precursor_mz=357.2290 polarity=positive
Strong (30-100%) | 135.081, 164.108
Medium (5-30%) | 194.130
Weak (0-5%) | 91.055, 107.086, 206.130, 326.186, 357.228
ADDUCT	[M+H]+
CANDIDATE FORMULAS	C20H28N4O2 (+1.4 ppm), C17H32N4O2S (-8.1 ppm), C15H26F2N8 (-8.8 ppm), C10H32N10S2 (-10.0 ppm); 36 CHNOPSFCl formulas within 10 ppm
FORMULA	C20H28N4O2
PRECURSOR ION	C20H29N4O2+
FRAGMENTS	194.130 C10H16N3O+; 164.108 C10H14NO+; 135.081 C9H11O+
DIAGNOSTIC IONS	91.055 = benzyl/tropylium
SMILES	CCOc1ccccc1CNCC1CCC(=O)N(C)C1c1cnn(C)c1
INSTRUMENT	Bruker timsTOF Pro 2
COLLISION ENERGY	20 eV
CCS	186.7
